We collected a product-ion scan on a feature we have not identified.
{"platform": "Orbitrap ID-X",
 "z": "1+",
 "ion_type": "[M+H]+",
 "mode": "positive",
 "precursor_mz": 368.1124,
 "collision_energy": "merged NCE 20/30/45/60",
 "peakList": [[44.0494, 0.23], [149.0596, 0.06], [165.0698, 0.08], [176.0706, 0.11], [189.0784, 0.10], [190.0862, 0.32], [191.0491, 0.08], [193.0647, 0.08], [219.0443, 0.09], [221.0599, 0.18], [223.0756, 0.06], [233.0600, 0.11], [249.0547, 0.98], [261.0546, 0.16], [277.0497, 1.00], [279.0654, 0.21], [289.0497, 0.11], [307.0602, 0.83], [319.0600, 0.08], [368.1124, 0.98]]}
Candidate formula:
C20H17NO6
Common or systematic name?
bicuculline
2D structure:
CN1CCc2cc3c(cc2C1C1OC(=O)c2c1ccc1c2OCO1)OCO3
Reported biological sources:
Fumaria parviflora, Fumaria vaillantii, Corydalis sibirica, Corydalis decumbens, among others
